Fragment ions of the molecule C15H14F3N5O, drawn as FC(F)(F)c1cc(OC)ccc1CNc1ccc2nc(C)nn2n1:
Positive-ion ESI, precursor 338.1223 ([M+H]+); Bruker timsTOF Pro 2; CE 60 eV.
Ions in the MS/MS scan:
[80.037 3]
[91.054 8] C7H7+
[96.037 3]
[101.039 4] C8H5+
[109.045 13]
[119.030 2]
[122.059 7]
[127.036 5] C7H5F2+
[135.067 2] C6H7N4+
[139.037 2]
[139.056 9] C8H8FO+
[141.052 15] C8H7F2+
[145.027 8] C7H4F3+
[146.034 8]
[149.070 12]
[159.043 9] C8H6F3+
[174.029 5]
[189.053 100] C9H8F3O+
